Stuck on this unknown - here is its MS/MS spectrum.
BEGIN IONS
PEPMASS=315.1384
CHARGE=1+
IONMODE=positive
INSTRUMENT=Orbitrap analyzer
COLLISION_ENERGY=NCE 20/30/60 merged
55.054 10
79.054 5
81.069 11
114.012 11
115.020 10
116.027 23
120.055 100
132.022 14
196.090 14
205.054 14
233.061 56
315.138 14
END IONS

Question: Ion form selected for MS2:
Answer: [M+H]+
Question: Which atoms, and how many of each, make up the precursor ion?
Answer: C15H19N6S+
Question: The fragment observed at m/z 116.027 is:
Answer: C3H6N3S+
Question: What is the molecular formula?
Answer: C15H18N6S
Question: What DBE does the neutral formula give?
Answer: 10
Question: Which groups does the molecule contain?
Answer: benzene ring
Question: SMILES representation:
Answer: c1(=S)[nH]nc(Cn2nnc3ccccc32)n1C1CCCCC1
Question: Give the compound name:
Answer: 5-(1H-1,2,3-benzotriazol-1-ylmethyl)-4-cyclohexyl-2,4-dihydro-3H-1,2,4-triazole-3-thione
